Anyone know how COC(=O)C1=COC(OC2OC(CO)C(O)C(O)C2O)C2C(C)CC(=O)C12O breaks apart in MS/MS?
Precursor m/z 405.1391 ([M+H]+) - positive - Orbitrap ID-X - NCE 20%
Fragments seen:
85.028	2	C4H5O2+
125.023	3	C6H5O3+
151.039	4	C8H7O3+
165.055	3	C9H9O3+
167.034	2	C8H7O4+
193.049	2	C10H9O4+
211.060	100	C10H11O5+
229.071	19	C10H13O6+
243.086	25	C11H15O6+
